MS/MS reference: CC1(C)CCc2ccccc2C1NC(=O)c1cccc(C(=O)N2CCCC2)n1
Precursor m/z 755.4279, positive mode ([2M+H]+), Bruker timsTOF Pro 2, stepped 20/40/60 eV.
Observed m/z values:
strong (>30%): 159.1179 220.1089 378.2177
medium (5-30%): 117.0707
Collision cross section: 266.9
